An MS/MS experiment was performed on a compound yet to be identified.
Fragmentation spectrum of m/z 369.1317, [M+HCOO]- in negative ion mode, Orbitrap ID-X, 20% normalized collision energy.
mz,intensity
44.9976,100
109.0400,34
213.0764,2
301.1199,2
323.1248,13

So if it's [M+HCOO]-, the molecule itself is 369.1317 - 44.9982 = 324.1335 Da.
At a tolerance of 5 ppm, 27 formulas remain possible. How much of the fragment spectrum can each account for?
C16H16N6O2 +0.1 ppm, 100%
C13H20ClF3N4 +2.0 ppm, 100%
C11H17ClN10 +2.7 ppm, 100%
Fragment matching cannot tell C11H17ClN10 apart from C16H16N6O2; the correct formula is C16H16N6O2 (+0.1 ppm, RDBE 12).
Identify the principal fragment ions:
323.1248 C16H15N6O2-, loss of formic acid from the adduct (CH2O2)
109.0400 C5H5N2O-, loss of C12H12N4O3
Assign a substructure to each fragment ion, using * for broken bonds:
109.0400 *Cn1ncccc1=O
Correct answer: Cn1cc(-c2cc(CNC(=O)Cn3ncccc3=O)ccn2)cn1 with formula C16H16N6O2
